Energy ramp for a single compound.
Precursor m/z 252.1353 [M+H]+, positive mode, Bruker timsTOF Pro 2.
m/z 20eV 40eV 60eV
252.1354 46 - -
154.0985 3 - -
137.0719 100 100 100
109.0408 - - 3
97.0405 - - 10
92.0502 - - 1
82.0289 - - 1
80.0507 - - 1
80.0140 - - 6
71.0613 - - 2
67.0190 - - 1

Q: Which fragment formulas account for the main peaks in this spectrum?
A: 137.0719 C7H9N2O+; 97.0405 C4H5N2O+
Q: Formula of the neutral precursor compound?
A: C12H17N3O3
Q: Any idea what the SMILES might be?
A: C1CCOc2cc(CNC(=O)C3CCOC3)nn21
